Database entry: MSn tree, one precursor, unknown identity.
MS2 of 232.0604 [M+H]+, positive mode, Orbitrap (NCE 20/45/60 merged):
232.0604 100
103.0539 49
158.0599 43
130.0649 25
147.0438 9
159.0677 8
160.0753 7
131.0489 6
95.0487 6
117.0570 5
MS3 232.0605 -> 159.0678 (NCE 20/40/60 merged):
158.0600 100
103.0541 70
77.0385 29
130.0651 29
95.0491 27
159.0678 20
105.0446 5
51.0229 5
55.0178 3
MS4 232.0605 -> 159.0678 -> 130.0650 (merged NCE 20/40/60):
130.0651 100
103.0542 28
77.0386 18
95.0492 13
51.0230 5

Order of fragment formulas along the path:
C12H10NO4+ -(C2HO3)-> C10H9NO+ -(CHO)-> C9H8N+
1. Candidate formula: C12H9NO4
2. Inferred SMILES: O=C(O)c1cc(-c2ccc3c(c2)CCO3)on1
